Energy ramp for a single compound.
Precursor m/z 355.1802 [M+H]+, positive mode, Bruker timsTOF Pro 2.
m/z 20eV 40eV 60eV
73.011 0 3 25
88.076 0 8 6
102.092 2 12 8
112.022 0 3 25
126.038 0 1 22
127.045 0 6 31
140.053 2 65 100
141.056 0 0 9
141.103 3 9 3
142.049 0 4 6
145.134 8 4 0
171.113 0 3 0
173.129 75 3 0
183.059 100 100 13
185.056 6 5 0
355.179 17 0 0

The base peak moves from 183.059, C8H11N2OS+, at the lowest energy to 140.053, C7H10NS+, at the highest.
1. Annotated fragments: 183.059 C8H11N2OS+, 173.129 C8H17N2O2+, 140.053 C7H10NS+, 127.045 C6H9NS+, 126.038 C6H8NS+, 112.022 C5H6NS+, 102.092 C5H12NO+
2. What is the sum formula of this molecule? C16H26N4O3S
3. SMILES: COCCN1CCCN(C(=O)NCC(C)c2ncc(C)s2)CC1=O
